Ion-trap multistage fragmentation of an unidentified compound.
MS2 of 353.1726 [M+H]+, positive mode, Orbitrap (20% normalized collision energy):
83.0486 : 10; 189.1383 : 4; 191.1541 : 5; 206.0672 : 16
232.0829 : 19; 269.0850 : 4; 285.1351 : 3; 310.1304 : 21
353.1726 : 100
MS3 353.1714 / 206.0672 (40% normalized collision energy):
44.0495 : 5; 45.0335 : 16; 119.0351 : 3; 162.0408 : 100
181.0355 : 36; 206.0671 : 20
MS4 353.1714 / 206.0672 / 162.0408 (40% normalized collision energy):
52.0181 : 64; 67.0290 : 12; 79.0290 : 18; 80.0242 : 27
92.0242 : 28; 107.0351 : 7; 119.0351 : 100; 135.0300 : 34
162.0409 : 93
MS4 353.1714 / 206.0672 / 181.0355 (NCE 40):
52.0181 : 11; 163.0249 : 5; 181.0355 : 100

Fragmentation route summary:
C18H21N6O2+, minus C10H13N gives C8H8N5O2+, minus C2H4O gives C6H4N5O+
What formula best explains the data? C18H20N6O2
Resolved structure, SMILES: Cc1cccc(N2CCN(C(=O)c3[nH]nc4c(=O)[nH]cnc34)CC2)c1C
